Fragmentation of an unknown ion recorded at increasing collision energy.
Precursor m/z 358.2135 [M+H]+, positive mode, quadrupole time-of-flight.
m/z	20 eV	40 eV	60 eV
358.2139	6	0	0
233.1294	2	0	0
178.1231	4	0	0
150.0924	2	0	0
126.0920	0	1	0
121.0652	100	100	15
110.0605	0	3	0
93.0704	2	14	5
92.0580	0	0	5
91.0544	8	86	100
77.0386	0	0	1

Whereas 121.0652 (C8H9O+) is the most intense fragment under gentle conditions, 91.0544 (C7H7+) prevails under harsh ones.
Anyone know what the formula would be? C20H27N3O3
Tentative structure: CCc1noc(CC)c1CNC(=O)N(Cc1ccccc1OC)C1CC1
